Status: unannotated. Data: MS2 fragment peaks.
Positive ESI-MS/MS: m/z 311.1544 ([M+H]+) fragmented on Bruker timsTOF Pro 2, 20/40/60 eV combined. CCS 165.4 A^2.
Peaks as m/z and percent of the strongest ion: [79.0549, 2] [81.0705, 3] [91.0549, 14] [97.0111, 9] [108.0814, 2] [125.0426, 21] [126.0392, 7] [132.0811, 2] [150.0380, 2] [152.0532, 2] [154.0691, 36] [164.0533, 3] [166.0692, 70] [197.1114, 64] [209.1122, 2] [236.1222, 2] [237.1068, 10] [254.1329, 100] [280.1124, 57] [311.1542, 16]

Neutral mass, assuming [M+H]+: 311.1544 - 1.0073 = 310.1471 Da.
A 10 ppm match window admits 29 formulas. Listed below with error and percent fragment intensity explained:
C14H22N4O2S +2.5 ppm, 98%
C13H24ClFN2O3 +3.8 ppm, 58%
C12H24FN2O4P +4.4 ppm, 59%
C9H23ClN8S +5.3 ppm, 59%
C9H20F2N8S -9.2 ppm, 56%
The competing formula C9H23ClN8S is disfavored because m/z 209.1122, explained by C14H22N4O2S as C11H17N2S+, is not a subformula ion of it.
C14H22N4O2S was retained as the molecular formula: +2.5 ppm, RDBE 6, best fragment agreement.
Candidate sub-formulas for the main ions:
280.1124 C13H18N3O2S+, loss of methylamine (CH5N)
254.1329 C12H20N3OS+, loss of C2H3NO
237.1068 C12H17N2OS+, loss of C2H6N2O
197.1114 C10H17N2S+, loss of C4H6N2O2
166.0692 C9H12NS+, loss of C5H11N3O2
154.0691 C8H12NS+, loss of C6H11N3O2
125.0426 C7H9S+, loss of C7H14N4O2
Structural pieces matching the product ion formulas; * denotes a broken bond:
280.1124 *C(=O)NCC(=O)N(C)CC1CCCc2sc(C)nc21
254.1329 *NCC(=O)N(C)CC1CCCc2sc(C)nc21
237.1068 *CC(=O)N(C)CC1CCCc2sc(C)nc21
197.1114 *N(C)CC1CCCc2sc(C)nc21
Top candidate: N-methyl-N-[(2-methyl-4,5,6,7-tetrahydro-1,3-benzothiazol-4-yl)methyl]-2-[(methylcarbamoyl)amino]acetamide, C14H22N4O2S, SMILES C(C1CCCc2sc(C)nc21)N(C)C(=O)CNC(=O)NC
